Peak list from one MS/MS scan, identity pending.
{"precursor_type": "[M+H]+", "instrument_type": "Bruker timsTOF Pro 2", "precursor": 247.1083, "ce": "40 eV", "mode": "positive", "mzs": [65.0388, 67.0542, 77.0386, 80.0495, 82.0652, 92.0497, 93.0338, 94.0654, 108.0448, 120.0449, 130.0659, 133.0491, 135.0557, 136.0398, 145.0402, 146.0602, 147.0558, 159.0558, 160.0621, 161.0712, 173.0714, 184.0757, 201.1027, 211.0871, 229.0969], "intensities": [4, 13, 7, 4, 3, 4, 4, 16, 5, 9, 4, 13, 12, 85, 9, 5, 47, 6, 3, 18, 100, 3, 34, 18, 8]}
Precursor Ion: C13H15N2O3+
Neutral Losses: CH2O2 (formic acid (or H2O + CO)) to 201.1027; C3H6O2 (C3H6O2 (methyl acetate or propionic acid)) to 173.0714
Formula: C13H14N2O3
Rdbe: 8
Smiles: O=C(O)C1CCCN(c2nc3ccccc3o2)C1
Name: 1-(1,3-benzoxazol-2-yl)piperidine-3-carboxylic acid
